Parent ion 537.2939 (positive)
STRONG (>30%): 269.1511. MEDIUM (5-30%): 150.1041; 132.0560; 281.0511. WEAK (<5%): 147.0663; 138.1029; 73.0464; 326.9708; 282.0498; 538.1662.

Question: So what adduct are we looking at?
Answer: [2M+H]+
Question: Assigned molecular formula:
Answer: C14H16N6
Question: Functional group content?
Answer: nitrile; pyridine
Question: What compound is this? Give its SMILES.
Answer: C(Nc1ccc(C#N)cn1)C1CCc2nnc(C)n2C1
Question: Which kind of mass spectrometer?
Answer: Bruker timsTOF Pro 2
Question: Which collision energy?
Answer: stepped 20/40/60 eV
Question: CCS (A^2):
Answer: 216.7
